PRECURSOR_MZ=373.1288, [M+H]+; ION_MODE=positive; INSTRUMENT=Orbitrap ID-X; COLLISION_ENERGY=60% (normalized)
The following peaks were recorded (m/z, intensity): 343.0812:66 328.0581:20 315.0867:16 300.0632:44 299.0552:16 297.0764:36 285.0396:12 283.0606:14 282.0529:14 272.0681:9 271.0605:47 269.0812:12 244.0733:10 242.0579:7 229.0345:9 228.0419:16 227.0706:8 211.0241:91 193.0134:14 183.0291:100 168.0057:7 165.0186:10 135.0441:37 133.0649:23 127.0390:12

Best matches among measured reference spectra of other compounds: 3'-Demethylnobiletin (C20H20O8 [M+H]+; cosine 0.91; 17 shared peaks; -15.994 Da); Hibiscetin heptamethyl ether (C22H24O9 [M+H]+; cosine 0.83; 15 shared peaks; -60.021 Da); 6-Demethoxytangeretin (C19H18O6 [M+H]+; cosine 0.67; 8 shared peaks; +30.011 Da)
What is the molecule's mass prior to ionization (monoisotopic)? 372.1209
Which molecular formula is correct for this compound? C20H20O7
Major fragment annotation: 343.0812 C18H15O7+, 315.0867 C17H15O6+, 297.0764 C17H13O5+
Precursor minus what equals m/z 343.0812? C2H6
Natural-product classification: Shikimates and Phenylpropanoids / Flavonoids / Flavones
SMILES: O=c1cc(-c2ccc(OC)cc2)oc2c(OC)c(OC)c(OC)c(OC)c12
Compound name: Tangeretin
